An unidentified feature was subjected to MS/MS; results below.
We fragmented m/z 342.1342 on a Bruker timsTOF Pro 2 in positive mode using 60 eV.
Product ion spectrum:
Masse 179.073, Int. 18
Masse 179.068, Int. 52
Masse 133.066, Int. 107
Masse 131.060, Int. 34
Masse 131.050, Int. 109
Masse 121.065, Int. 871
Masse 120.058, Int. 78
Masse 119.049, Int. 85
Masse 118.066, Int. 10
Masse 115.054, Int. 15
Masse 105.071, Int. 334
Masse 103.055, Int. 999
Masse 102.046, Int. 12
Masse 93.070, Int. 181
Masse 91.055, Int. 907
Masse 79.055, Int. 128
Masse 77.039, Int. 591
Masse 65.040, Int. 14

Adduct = [M+H]+
Formula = C19H19NO5
Smiles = O=C(O)COc1ccc(CCNC(=O)C2Cc3ccccc3O2)cc1
